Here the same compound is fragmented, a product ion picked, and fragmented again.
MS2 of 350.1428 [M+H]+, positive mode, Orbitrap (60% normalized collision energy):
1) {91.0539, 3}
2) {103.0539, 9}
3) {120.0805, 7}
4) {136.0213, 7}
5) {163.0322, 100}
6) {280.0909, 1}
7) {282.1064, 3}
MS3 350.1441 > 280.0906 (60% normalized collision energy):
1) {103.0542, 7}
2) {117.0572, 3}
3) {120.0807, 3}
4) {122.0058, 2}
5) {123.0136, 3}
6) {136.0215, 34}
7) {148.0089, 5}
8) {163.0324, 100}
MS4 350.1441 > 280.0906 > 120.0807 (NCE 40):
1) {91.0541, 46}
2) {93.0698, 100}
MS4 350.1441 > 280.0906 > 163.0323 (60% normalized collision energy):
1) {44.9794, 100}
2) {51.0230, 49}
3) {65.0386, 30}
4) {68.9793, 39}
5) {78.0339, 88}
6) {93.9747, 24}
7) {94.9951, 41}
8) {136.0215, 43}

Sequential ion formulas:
C19H20N5S+ -(C3H6N2)-> C16H14N3S+ -(C8H4N2S)-> C8H10N+
C19H20N5S+ -(C3H6N2)-> C16H14N3S+ -(C8H7N)-> C8H7N2S+
Which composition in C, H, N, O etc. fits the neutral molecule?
C19H19N5S
Structural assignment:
Cc1nc(NCc2ccccc2Cn2ccnc2)c2c(C)csc2n1
